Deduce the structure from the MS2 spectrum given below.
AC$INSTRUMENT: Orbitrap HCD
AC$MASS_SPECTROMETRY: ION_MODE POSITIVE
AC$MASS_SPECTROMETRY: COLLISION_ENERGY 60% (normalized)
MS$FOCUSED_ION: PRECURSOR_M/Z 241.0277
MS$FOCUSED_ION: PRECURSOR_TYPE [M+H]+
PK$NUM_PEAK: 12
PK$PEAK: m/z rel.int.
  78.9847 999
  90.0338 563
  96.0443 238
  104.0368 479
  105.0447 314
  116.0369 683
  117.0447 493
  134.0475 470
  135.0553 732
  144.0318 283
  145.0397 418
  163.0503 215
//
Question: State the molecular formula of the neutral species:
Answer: C9H8N2O4S
Question: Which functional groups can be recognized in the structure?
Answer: carboxylic acid, pyridine, imidazole
Question: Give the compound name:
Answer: 3-methanesulfonylimidazo[1,5-a]pyridine-1-carboxylic acid
Question: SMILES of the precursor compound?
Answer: CS(=O)(=O)c1nc(C(=O)O)c2ccccn12
